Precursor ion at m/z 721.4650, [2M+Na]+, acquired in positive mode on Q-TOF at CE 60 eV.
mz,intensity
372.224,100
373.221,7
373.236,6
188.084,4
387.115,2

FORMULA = C19H31N3O3
NAME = 2-(cyclohexyloxy)-1-[2-methyl-2-(1-methyl-1H-pyrazol-4-yl)morpholin-4-yl]butan-1-one
SMILES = CCC(OC1CCCCC1)C(=O)N1CCOC(C)(c2cnn(C)c2)C1
